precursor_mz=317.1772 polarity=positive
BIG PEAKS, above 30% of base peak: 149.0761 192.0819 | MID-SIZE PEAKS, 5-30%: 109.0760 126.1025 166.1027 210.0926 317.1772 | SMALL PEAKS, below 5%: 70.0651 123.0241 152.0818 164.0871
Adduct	[M+H]+
Formula	C17H21FN4O
Precursor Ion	C17H22FN4O+
Fragments	192.0819 C11H11FNO+; 166.1027 C10H13FN+; 149.0761 C10H10F+; 126.1025 C6H12N3+; 109.0760 C6H9N2+
Diagnostic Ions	70.0651 = pyrrolinium (proline/pyrrolidine immonium)
Smiles	Cn1cc(CCNC(=O)N2CCCC2c2ccc(F)cc2)cn1
Instrument	Orbitrap ID-X
Collision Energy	NCE 20
